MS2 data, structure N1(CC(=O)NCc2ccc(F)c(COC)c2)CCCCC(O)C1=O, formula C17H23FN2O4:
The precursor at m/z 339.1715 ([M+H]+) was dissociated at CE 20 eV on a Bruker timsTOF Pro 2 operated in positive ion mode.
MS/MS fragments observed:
[114.092,6%] C6H12NO+
[123.061,4%] C8H8F+
[142.087,33%] C7H12NO2+
[150.073,5%] C9H9FN+
[153.072,3%] C9H10FO+
[168.066,4%] C8H10NO3+
[170.082,100%]
[279.150,13%] C15H20FN2O2+
[307.145,16%] C16H20FN2O3+
CCS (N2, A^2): 169.1
